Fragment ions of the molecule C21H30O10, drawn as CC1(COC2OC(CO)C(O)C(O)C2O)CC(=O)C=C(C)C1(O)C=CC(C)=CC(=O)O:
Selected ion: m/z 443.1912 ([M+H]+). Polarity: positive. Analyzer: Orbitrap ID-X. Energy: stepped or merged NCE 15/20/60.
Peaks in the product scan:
strong (>30%): 135.0806 [C9H11O+] 153.0184 233.1175 [C14H17O3+] 245.1174 [C15H17O3+] 263.1278 [C15H19O4+]
medium (5-30%): 119.0858 [C9H11+] 159.1171 [C12H15+] 172.0888 [C12H12O+] 173.0966 [C12H13O+] 187.1121 [C13H15O+] 215.1071 [C14H15O2+]
weak (<5%): 159.0807 [C11H11O+]
